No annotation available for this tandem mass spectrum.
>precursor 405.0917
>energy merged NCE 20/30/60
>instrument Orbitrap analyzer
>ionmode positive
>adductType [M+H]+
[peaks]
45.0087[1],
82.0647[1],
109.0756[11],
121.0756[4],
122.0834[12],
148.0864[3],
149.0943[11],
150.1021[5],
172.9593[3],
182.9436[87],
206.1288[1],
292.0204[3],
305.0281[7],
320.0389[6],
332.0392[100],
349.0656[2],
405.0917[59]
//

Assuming [M+H]+, what neutral mass results? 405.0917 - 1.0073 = 404.0844 Da.
Allowing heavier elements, C18H21BrN4O2 fits at -0.9 ppm (RDBE 10).
Main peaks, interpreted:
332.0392 C15H15BrN3O+, loss of C3H7NO
320.0389 C14H15BrN3O+, loss of C4H7NO
182.9436 C7H4BrO+, loss of C11H18N4O
150.1021 C8H12N3+, loss of C10H10BrNO2
149.0943 C8H11N3+, loss of C10H11BrNO2
148.0864 C8H10N3+, loss of C10H12BrNO2
122.0834 C7H10N2+, loss of C11H12BrN2O2
121.0756 C7H9N2+, loss of C11H13BrN2O2
109.0756 C6H9N2+, loss of C12H13BrN2O2
Annotated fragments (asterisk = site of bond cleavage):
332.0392 *Cc1nc2c(n1C)CN(C(=O)c1cccc(Br)c1)CC2
320.0389 *c1nc2c(n1C)CN(C(=O)c1cccc(Br)c1)CC2
182.9436 *C(=O)c1cccc(Br)c1
150.1021 *Cc1nc2c(n1C)CN(*)CC2
The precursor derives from N-{[5-(3-BROMOBENZOYL)-3-METHYL-3H,4H,5H,6H,7H-IMIDAZO[4,5-C]PYRIDIN-2-YL]METHYL}PROPANAMIDE (C18H21BrN4O2), SMILES CCC(=O)NCc1nc2c(n1C)CN(C(=O)c1cccc(Br)c1)CC2.
